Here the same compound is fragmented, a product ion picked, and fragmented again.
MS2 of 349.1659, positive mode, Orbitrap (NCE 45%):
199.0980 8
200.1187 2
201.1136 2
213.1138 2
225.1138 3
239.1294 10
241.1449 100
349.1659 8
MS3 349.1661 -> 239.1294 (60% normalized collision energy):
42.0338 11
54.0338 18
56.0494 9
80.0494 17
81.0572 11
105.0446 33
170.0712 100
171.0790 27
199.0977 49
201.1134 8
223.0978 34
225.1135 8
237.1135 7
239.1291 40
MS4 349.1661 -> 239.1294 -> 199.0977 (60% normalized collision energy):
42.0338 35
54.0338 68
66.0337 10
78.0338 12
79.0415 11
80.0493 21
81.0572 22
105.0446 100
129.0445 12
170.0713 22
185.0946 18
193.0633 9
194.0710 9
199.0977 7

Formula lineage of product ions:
C20H21N4O2+ -(C6H6O2)-> C14H15N4+ -(C3H4)-> C11H11N4+
1. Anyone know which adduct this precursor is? [M+H]+
2. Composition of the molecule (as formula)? C20H20N4O2
3. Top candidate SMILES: Cc1cc(N(C)CC2COc3ccccc3O2)nc(-c2cccnc2)n1
